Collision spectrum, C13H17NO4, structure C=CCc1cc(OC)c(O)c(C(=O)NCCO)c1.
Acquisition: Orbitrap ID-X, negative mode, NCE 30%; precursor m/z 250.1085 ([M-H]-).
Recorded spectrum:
250.1074, 16 [C13H16NO4-] / 235.0841, 100 [C12H13NO4-] / 218.0814, 78 [C12H12NO3-] / 217.0736, 12 [C12H11NO3-] / 205.0737, 7 [C11H11NO3-]
